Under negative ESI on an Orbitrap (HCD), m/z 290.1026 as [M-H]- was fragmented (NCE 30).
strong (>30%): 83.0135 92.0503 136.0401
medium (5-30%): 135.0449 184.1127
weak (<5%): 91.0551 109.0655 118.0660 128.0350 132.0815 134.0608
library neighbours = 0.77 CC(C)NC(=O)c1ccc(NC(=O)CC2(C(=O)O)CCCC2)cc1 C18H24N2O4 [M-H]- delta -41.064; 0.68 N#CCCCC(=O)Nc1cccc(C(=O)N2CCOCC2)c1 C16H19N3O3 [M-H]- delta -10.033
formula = C15H17NO5
rdbe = 8
class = Benzenoids > Benzene and substituted derivatives > Benzoic acids and derivatives
smiles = O=C1CC(Nc2ccc(C(=O)O)cc2)C(C(O)C=CC)O1
